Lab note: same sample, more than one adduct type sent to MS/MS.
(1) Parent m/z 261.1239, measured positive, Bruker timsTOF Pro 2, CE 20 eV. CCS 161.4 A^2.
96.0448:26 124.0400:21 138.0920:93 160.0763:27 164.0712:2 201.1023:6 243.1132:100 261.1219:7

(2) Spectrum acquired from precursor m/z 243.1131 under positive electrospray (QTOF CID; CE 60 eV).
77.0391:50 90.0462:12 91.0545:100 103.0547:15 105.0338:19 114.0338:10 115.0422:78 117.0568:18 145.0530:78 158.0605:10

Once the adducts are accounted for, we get 260.1166 from 261.1239 as [M+H]+, 260.1164 from 243.1131 as [M+H-H2O]+.
Which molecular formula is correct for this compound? C14H16N2O3. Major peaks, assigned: from the [M+H]+ precursor, 243.1132 C14H15N2O2+, 160.0763 C10H10NO+, 138.0920 C8H12NO+, 124.0400 C6H6NO2+, 96.0448 C5H6NO+. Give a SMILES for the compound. CCc1ccc(O)c(NC(=O)Cc2cc(C)on2)c1.
